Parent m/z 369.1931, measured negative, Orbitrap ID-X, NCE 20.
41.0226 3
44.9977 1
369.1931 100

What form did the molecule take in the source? [M-H]-. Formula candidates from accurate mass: C16H31FO8 (+0.2 ppm), C20H26N4O3 (-0.3 ppm), C14H27N8O2P (+2.5 ppm), C17H32F2O4S (+3.9 ppm); 27 CHNOPSFCl formulas within 5 ppm. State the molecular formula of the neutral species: C20H26N4O3. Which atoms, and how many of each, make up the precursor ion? C20H25N4O3-. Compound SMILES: Cn1c(=O)[nH]c2ccc(C(=O)NC3CCN(C(=O)C4CCCCC4)C3)cc21.
